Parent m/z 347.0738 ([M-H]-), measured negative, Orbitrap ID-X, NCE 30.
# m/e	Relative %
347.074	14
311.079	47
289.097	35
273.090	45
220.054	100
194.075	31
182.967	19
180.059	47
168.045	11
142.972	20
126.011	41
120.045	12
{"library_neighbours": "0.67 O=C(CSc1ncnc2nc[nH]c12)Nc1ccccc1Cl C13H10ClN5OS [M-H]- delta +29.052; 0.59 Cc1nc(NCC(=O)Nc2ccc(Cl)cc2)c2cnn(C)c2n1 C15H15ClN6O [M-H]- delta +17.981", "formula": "C16H17ClN4OS", "fragments": "182.967 C8H4ClOS-; 126.011 C6H5ClN-; 120.045 C7H6NO-", "name": "N~1~-(4-CHLOROPHENYL)-2-{[6-(1-PYRROLIDINYL)-3-PYRIDAZINYL]SULFANYL}ACETAMIDE", "smiles": "O=C(CSc1ccc(N2CCCC2)nn1)Nc1ccc(Cl)cc1"}
